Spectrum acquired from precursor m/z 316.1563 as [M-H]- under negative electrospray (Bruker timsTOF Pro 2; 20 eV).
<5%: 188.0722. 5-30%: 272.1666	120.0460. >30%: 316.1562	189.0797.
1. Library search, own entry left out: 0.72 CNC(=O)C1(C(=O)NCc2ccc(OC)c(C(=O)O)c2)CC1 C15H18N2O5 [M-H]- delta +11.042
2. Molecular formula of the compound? C18H23NO4
3. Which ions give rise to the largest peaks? 272.1666 C17H22NO2-, 189.0797 C11H11NO2-, 188.0722 C11H10NO2-, 120.0460 C7H6NO-
4. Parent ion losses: CO2 (carbon dioxide) to 272.1666
5. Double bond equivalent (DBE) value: 8
6. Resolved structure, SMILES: O=C(O)C1(C(=O)NCc2ccc(OC3CCCCC3)cc2)CC1
